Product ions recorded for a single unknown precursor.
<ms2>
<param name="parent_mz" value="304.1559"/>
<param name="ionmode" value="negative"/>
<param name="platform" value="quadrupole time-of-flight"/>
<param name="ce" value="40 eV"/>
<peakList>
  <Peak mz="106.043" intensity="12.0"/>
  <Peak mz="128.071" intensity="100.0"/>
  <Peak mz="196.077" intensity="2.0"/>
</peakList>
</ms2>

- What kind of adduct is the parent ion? [M-H]-
- Neutral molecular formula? C17H23NO4
- Inferred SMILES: O(c1cccc(CC(=O)N2CCC(C(=O)O)CC2)c1)C(C)C
- Identify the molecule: 1-{2-[3-(propan-2-yloxy)phenyl]acetyl}piperidine-4-carboxylic acid
